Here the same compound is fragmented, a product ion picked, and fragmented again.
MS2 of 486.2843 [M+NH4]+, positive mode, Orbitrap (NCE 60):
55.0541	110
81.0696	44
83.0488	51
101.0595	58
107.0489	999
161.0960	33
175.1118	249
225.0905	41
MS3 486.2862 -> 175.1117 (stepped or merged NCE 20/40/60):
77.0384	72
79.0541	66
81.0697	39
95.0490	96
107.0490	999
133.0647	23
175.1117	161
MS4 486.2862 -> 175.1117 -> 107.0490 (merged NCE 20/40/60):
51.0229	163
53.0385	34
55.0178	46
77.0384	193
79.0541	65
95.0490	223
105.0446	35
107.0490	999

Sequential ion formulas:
C28H40NO6+ -(C16H25NO5)-> C12H15O+
{"formula": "C28H36O6", "class": "Diphenylmethanes", "name": "clinofibrate", "smiles": "c1cc(C2(c3ccc(OC(C)(CC)C(=O)O)cc3)CCCCC2)ccc1OC(C)(CC)C(=O)O"}
